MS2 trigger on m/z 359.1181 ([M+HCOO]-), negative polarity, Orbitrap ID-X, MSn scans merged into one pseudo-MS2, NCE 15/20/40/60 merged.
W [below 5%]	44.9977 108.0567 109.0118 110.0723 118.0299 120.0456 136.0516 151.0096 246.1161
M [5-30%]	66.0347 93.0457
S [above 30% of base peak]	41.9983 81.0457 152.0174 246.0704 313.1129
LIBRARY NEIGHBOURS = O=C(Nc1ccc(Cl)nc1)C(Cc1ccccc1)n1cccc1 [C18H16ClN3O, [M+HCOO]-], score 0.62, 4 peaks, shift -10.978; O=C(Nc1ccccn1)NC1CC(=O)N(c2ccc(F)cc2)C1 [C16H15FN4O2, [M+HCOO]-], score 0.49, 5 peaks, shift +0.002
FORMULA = C16H18N4OS
PRECURSOR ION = C17H19N4O3S-
FRAGMENTS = 313.1129 C16H17N4OS-, 246.0704 C12H12N3OS-, 152.0174 C7H6NOS-, 81.0457 C4H5N2-, 41.9983 CNO-
NEUTRAL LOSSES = CH2O2 (formic acid from the adduct) to 313.1129
DIAGNOSTIC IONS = 41.9983 = cyanate
RDBE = 10
SMILES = O=C(CC(c1ccsc1)n1cccc1)NCCc1cnc[nH]1
